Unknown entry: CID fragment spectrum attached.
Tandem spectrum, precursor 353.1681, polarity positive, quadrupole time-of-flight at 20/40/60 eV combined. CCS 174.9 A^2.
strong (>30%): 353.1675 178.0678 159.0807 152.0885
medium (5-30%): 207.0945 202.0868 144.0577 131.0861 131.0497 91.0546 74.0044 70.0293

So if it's [M+H]+, the molecule itself is 353.1681 - 1.0073 = 352.1608 Da.
Taking C18H22F2N2O3 from the 57 candidates at 10 ppm (+2.8 ppm error, RDBE 8).
Main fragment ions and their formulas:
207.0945 C8H13F2N2O2+, loss of C10H10O
202.0868 C12H12NO2+, loss of C6H11F2NO
178.0678 C7H10F2NO2+, loss of C11H13NO
159.0807 C11H11O+, loss of C7H12F2N2O2
152.0885 C6H12F2NO+, loss of C12H11NO2
144.0577 C7H9FO2+, loss of C11H14FN2O
91.0546 C7H7+, loss of C11H16F2N2O3
70.0293 C3H4NO+, loss of C15H19F2NO2
Correct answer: Cc1oc2ccccc2c1CCNC(=O)N1CCOC(C)(C(F)F)C1 with formula C18H22F2N2O3
